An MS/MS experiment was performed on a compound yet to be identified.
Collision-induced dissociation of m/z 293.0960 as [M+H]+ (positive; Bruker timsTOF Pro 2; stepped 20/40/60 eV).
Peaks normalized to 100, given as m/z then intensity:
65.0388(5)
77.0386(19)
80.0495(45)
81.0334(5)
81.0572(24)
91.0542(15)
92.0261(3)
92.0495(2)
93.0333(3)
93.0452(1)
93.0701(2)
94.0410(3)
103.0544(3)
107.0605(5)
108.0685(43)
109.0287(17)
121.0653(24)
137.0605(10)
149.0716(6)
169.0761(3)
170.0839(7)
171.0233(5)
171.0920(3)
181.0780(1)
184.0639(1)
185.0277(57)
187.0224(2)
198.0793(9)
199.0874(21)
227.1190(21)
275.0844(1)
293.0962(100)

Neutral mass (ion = [M+H]+): 293.0960 - 1.0073 = 292.0887 Da.
Note: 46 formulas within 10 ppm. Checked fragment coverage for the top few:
C12H10F2N6O +1.1 ppm, 86%
C14H14ClFN4 -1.3 ppm, 82%
C14H16N2O3S +1.9 ppm, 96%
C9H11F3N6O2 -2.9 ppm, 93%
C10H15F2N4O2P -4.6 ppm, 91%
Fragment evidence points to C14H16N2O3S; deviation +1.9 ppm, 8 rings plus double bonds.
Proposed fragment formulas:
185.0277 C8H9O3S+, loss of C6H8N2
121.0653 C8H9O+, loss of C6H8N2O2S
108.0685 C6H8N2+, loss of C8H9O3S
80.0495 C5H6N+, loss of C9H11NO3S
77.0386 C6H5+, loss of C8H12N2O3S; phenyl
Confirmed: c1cc(OCC)ccc1S(=O)(=O)Nc1cc(C)ccn1 (C14H16N2O3S).
